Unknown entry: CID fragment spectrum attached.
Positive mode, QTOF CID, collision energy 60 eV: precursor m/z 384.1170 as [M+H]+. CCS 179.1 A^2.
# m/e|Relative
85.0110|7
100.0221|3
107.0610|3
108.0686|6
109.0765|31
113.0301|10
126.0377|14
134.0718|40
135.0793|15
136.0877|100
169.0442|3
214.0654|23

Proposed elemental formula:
C15H21N5O3S2
What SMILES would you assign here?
Cc1ncc(CCNC(=O)C2c3cnn(C)c3CCN2S(C)(=O)=O)s1
